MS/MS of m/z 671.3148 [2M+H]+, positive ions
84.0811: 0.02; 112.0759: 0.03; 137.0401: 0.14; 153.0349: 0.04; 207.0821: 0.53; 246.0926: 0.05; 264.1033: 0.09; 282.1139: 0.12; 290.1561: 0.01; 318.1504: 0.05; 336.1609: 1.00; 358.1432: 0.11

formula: C18H22FNO4
fragments: 336.1609 C18H23FNO4+; 318.1504 C18H21FNO3+; 282.1139 C14H17FNO4+; 264.1033 C14H15FNO3+; 246.0926 C14H13FNO2+; 207.0821 C12H12FO2+; 153.0349 C8H6FO2+; 137.0401 C8H6FO+
groups: carboxylic acid, amide, benzene ring, piperidine, aryl fluoride
smiles: O=C(O)C1CCCN(C(=O)c2ccc(F)c(COCC3CC3)c2)C1
instrument: Bruker timsTOF Pro 2
collision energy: 20/40/60 eV combined
ccs: 246.7
